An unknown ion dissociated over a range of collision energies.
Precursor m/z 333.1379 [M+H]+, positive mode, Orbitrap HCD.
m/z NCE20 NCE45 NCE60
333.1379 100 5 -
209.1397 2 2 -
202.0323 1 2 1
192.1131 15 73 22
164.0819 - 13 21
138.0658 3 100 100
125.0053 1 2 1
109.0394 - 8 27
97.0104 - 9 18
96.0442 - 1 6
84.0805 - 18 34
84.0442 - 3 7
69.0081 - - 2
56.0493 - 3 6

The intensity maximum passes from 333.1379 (C16H21N4O2S+) at low energy to 138.0658 (C6H8N3O+) at high energy.
Q: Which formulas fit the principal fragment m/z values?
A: 192.1131 C10H14N3O+, 164.0819 C8H10N3O+, 138.0658 C6H8N3O+, 109.0394 C5H5N2O+, 97.0104 C5H5S+, 84.0805 C5H10N+
Q: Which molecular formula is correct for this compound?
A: C16H20N4O2S
Q: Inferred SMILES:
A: Cc1cc(=O)nc(N2CCC(NC(=O)Cc3cccs3)CC2)[nH]1
